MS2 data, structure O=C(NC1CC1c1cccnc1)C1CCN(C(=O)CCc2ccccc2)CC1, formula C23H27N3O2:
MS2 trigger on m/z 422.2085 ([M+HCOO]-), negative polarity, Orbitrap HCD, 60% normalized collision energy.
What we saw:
ions = [(41.9983, 0.09), (44.9980, 1.00), (116.0508, 0.06), (127.0878, 0.06), (131.0620, 0.02), (133.0775, 0.03), (148.0770, 0.12), (244.1460, 0.14)]
